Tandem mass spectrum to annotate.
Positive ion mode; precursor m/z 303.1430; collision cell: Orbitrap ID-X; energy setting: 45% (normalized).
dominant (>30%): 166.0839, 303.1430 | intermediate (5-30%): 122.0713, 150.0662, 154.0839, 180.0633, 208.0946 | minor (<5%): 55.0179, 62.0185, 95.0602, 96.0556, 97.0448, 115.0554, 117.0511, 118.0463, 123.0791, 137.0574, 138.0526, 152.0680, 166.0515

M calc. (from [M+H]+): 303.1430 - 1.0073 = 302.1357 Da
Entry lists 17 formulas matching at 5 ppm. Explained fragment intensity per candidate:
C13H17F3N4O +0.9 ppm, 99%
C11H14N10O +1.7 ppm, 93%
C9H19N8O2P -3.8 ppm, 93%
Checked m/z 97.0448 again - fits C6H6F+ under C13H17F3N4O, nothing fits under C11H14N10O.
Looks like C13H17F3N4O is the answer: fragments fit, +0.9 ppm, RDBE 6.
My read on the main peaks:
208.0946 C9H13F3NO+, loss of C4H5N3
180.0633 C7H9F3NO+, loss of C6H9N3
166.0839 C7H11F3N+, loss of C6H7N3O
154.0839 C6H11F3N+, loss of C7H7N3O
150.0662 C7H8N3O+, loss of C6H10F3N
122.0713 C6H8N3+, loss of C7H10F3NO
118.0463 C5H6F2N+, loss of C8H12FN3O
Product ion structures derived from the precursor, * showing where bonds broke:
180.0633 *C(=O)N1CCC(C(F)(F)F)CC1
154.0839 *N1CCC(C(F)(F)F)CC1
150.0662 *C(=O)C1CCc2nncn2C1
122.0713 *C1CCc2nncn2C1
The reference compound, FC(F)(F)C1CCN(C(=O)C2CCc3nncn3C2)CC1, has the formula C13H17F3N4O.
